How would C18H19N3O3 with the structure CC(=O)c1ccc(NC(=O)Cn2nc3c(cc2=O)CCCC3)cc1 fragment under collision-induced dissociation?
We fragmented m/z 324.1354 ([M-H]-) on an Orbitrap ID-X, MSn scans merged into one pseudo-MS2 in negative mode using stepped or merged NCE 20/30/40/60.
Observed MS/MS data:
**low (≤ 5 %)** 41.998 [CNO-], 150.056 [C8H8NO2-], 108.045
**mid (5–30 %)** 136.077 [C8H10NO-], 134.061 [C8H8NO-], 149.048 [C8H7NO2-], 149.072 [C8H9N2O-]
**high (> 30 %)** 135.069 [C8H9NO-], 163.087 [C9H11N2O-], 324.134 [C18H18N3O3-]
